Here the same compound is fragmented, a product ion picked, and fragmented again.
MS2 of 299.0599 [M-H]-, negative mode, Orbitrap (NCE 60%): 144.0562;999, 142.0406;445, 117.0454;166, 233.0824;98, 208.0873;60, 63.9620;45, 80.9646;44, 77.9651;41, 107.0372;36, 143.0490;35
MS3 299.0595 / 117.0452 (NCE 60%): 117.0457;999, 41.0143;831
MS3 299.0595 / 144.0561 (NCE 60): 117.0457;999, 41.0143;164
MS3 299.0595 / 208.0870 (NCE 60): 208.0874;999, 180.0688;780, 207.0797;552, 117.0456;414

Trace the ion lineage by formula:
C14H11N4O2S-, minus C6H5NO2S gives C8H6N3-
FORMULA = C14H12N4O2S
SMILES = Nc1ccc(S(=O)(=O)Nc2cnc3ccccc3n2)cc1
NAME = sulfaquinoxaline
